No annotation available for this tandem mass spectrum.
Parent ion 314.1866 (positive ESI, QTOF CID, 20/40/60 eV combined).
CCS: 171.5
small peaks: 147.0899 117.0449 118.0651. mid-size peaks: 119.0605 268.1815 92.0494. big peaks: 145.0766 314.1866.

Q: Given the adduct [M+H]+, what is the neutral mass? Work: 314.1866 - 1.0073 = 313.1793 Da.
26 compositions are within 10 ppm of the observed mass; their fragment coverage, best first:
C18H23N3O2 +0.9 ppm, 98%
C11H23N9S -1.2 ppm, 93%
C14H19N9 +9.5 ppm, 93%
In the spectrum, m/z 268.1815 is attributed to C17H22N3+ from C18H23N3O2, which C14H19N9 cannot reproduce.
Best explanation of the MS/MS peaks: C18H23N3O2 (+0.9 ppm, RDBE 9).
Going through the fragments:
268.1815 C17H22N3+, loss of formic acid (or H2O + CO) (CH2O2)
145.0766 C9H9N2+, loss of C9H15NO2
119.0605 C7H7N2+, loss of C11H17NO2
92.0494 C6H6N+, loss of C12H18N2O2
Cleaved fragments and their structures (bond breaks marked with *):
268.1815 *C1CC2CCCCC2N1Cc1cn2cc(C)ccc2n1
145.0766 *Cc1cn2cc(C)ccc2n1
119.0605 *c1ccc2nc(*)cn2c1
Identified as Cc1ccc2nc(CN3C(C(=O)O)CC4CCCCC43)cn2c1 (molecular formula C18H23N3O2).
